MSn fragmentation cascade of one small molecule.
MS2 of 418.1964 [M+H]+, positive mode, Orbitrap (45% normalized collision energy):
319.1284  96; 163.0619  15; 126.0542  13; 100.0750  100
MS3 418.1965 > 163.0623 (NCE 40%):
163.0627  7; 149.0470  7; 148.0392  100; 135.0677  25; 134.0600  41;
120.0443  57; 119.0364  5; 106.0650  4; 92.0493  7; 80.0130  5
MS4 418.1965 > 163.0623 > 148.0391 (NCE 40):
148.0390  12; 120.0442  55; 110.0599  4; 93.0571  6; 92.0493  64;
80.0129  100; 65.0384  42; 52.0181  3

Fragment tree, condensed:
C21H28N3O6+ -(C12H19N2O4)-> C9H9NO2+ -(CH3)-> C8H6NO2+
Formula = C21H27N3O6
Smiles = COc1ccc(NC(=O)Cn2cc(OC)c(=O)cc2CN2CCOCC2)cc1OC
